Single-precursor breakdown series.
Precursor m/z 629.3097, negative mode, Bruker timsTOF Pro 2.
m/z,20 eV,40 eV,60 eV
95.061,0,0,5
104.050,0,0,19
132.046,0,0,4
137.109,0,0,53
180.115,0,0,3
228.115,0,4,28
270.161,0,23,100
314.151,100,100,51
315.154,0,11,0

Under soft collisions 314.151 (C17H20N3O3-) leads; under hard collisions 270.161 (C16H20N3O-) leads.
ADDUCT: [2M-H]-
FRAGMENTS: 314.151 C17H20N3O3-, 270.161 C16H20N3O-, 228.115 C13H14N3O-, 137.109 C8H13N2-, 104.050 C7H6N-
FORMULA: C17H21N3O3
SMILES: CCCn1nc(C)c(C(=O)NCc2cccc(C(=O)O)c2)c1C
